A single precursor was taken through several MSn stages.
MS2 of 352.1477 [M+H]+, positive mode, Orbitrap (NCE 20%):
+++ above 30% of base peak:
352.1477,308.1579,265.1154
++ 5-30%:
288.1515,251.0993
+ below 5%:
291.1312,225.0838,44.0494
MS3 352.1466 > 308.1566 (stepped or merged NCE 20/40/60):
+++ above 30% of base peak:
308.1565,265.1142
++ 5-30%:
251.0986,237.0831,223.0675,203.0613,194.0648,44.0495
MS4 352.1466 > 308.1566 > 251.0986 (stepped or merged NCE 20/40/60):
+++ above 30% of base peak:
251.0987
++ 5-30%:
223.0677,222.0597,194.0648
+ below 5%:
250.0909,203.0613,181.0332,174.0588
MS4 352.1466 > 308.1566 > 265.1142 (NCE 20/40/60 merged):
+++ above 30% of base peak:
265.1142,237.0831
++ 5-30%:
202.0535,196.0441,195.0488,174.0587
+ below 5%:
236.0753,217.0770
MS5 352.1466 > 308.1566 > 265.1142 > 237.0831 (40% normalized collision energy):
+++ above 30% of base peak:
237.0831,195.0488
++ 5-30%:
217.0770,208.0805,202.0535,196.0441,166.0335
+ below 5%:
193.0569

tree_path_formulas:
C17H20F2N3O3+ -(CO2)-> C16H20F2N3O+ -(C3H7N)-> C13H13F2N2O+
C17H20F2N3O3+ -(CO2)-> C16H20F2N3O+ -(C2H5N)-> C14H15F2N2O+ -(C2H4)-> C12H11F2N2O+
{"formula": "C17H19F2N3O3", "smiles": "CCn1cc(C(=O)O)c(=O)c2cc(F)c(N3CCNC(C)C3)c(F)c21", "name": "lomefloxacin"}
